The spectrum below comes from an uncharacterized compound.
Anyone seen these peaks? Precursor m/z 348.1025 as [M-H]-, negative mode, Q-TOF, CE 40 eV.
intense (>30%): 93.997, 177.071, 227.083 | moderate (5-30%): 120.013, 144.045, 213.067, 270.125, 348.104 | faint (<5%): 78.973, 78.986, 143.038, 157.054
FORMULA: C16H19N3O4S
NAME: 3-[(3S)-4-methanesulfonyl-3-methylpiperazine-1-carbonyl]-1,4-dihydroquinolin-4-one
SMILES: CC1CN(C(=O)c2c[nH]c3ccccc3c2=O)CCN1S(C)(=O)=O
